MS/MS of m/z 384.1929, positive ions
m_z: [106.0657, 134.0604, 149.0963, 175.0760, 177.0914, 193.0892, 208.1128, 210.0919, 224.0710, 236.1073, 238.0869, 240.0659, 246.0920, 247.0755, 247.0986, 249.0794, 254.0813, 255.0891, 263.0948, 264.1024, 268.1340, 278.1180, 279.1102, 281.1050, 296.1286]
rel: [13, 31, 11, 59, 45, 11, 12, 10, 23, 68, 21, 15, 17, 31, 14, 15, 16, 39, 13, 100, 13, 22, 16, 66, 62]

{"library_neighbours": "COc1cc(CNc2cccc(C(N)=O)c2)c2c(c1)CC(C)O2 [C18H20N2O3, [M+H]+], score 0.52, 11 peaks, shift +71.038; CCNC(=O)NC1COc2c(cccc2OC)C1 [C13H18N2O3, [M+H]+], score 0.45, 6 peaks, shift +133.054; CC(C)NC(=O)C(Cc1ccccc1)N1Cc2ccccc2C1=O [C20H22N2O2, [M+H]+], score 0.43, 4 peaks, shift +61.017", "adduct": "[M+H]+", "neutral_mass": "383.1845", "formula": "C21H25N3O4", "smiles": "COc1cc(CNc2cccc(C(=O)N(C)CC(N)=O)c2)c2c(c1)CC(C)O2", "name": "2-[1-(3-{[(5-methoxy-2-methyl-2,3-dihydro-1-benzofuran-7-yl)methyl]amino}phenyl)-N-methylformamido]acetamide", "instrument": "Bruker timsTOF Pro 2", "collision_energy": "40 eV", "ccs": "193.1"}
